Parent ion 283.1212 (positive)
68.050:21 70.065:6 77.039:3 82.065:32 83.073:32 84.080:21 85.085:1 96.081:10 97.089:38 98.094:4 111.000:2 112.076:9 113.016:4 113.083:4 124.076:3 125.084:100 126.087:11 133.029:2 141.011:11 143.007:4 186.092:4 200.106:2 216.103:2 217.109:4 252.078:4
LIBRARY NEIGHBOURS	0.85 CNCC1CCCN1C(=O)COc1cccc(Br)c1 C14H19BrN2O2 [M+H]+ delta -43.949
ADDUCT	[M+H]+
FORMULA	C14H19ClN2O2
FRAGMENTS	141.011 C7H6ClO+, 125.084 C7H11NO+, 97.089 C6H11N+, 96.081 C6H10N+, 84.080 C5H10N+, 83.073 C5H9N+, 82.065 C5H8N+, 68.050 C4H6N+
SMILES	CNCC1CCCN1C(=O)COc1ccccc1Cl
INSTRUMENT	Bruker timsTOF Pro 2
COLLISION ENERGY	40 eV
CCS	163.2
